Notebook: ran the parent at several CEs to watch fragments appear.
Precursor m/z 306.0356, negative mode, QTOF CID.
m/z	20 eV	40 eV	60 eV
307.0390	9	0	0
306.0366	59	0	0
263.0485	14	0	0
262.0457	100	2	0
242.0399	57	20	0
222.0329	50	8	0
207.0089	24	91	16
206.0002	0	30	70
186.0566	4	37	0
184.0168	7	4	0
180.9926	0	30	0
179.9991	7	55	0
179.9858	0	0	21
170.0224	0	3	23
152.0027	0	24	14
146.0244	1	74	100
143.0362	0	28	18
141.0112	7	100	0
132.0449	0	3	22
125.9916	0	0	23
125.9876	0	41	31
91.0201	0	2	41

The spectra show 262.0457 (C11H11ClF2NO2-) as the strongest signal at low energy, with 146.0244 (C8H4NO2-) taking its place at high energy.
- How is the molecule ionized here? [M-H]-
- Major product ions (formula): 262.0457 C11H11ClF2NO2-, 222.0329 C11H9ClNO2-, 206.0002 C10H5ClNO2-, 179.9858 C8H3ClNO2-, 152.0027 C8H5ClO-, 146.0244 C8H4NO2-, 141.0112 C7H6ClO-, 132.0449 C8H6NO-
- What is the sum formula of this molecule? C12H12ClF2NO4
- Identify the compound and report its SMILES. COc1cc(C(=O)NC(CC(F)F)C(=O)O)ccc1Cl
